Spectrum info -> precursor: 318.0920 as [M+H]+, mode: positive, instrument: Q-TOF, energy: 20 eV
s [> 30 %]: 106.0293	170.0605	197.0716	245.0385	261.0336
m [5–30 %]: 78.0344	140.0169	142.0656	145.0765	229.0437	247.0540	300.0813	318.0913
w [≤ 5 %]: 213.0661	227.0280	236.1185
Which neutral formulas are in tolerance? C12H16FN3O4S (+0.5 ppm), C12H14ClF2N5O (-2.4 ppm), C7H17ClFN7O2S (+3.2 ppm), C15H15N3O3S (+4.1 ppm), C10H20ClNO8 (-9.5 ppm); 61 CHNOPSFCl formulas within 10 ppm
Based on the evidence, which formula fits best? C15H15N3O3S
Groups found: amide; sulfonamide; benzene ring; pyridine
Elucidated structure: O=C(Nc1cccc(S(=O)(=O)NC2CC2)c1)c1ccccn1
